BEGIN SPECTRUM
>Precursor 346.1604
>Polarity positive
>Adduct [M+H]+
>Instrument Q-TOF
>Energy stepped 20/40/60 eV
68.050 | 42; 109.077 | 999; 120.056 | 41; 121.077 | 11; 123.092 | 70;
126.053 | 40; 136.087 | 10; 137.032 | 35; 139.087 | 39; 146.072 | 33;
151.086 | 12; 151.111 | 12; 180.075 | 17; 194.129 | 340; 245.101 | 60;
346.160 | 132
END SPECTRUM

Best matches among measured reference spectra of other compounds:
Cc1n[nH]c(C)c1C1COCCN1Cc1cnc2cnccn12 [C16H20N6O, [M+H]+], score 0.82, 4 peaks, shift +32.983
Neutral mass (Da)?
345.1525
Which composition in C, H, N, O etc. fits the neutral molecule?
C13H18F3N7O
Predicted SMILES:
Cc1n[nH]c(C)c1C1COCCN1Cc1nnnn1CC(F)(F)F
Name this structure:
3-(3,5-dimethyl-1H-pyrazol-4-yl)-4-{[1-(2,2,2-trifluoroethyl)-1H-1,2,3,4-tetrazol-5-yl]methyl}morpholine
